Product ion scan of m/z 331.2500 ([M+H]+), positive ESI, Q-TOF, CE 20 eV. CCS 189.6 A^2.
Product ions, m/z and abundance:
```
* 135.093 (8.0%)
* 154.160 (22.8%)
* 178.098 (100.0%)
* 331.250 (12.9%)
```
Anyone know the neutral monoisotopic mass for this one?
330.2420
Which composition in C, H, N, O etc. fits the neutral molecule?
C19H30N4O
Groups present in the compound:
urea; imidazole
Propose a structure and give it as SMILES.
C1CCCC(N(CC2CC2)C(=O)NCc2cn3c(n2)CCCC3)C1
